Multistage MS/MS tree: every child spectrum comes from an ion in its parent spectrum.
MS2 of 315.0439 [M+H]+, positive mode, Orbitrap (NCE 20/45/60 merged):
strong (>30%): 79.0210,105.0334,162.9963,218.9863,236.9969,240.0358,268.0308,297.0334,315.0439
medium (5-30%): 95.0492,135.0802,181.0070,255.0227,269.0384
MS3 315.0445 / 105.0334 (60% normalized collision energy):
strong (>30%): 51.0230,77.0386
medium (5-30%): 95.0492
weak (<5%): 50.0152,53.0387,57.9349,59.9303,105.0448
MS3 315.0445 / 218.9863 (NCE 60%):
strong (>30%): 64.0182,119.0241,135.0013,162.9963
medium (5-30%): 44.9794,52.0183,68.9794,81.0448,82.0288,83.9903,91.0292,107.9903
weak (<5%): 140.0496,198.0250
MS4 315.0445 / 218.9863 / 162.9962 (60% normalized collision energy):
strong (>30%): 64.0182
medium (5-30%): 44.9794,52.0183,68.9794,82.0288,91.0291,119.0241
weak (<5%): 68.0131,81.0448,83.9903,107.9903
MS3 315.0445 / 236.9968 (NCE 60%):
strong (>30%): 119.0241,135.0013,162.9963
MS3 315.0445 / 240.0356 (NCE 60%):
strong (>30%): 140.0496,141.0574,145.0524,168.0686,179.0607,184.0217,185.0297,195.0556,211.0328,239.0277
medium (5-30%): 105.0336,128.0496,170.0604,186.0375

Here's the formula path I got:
C15H11N2O4S+, minus C8H6N2O3S gives C7H5O+
C15H11N2O4S+, minus C6H8O gives C9H3N2O3S+, minus C2O2 gives C7H3N2OS+
C15H11N2O4S+, minus C6H6 gives C9H5N2O4S+
C15H11N2O4S+, minus C2H3O3 gives C13H8N2OS+
Question: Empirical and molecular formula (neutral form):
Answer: C15H10N2O4S
Question: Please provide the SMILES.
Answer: Nc1c(C(=O)c2ccccc2)sc2[nH]c(=O)c(C(=O)O)cc12
